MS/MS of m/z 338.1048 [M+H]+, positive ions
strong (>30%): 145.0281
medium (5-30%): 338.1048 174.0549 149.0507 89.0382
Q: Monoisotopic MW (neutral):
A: 337.0975
Q: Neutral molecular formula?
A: C17H12FN5O2
Q: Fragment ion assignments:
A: 174.0549 C10H8NO2+, 145.0281 C9H5O2+, 89.0382 C7H5+
Q: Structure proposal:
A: O=C(NCc1nnnn1-c1ccc(F)cc1)c1cc2ccccc2o1
Q: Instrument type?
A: Orbitrap ID-X
Q: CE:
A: stepped or merged NCE 15/20/60
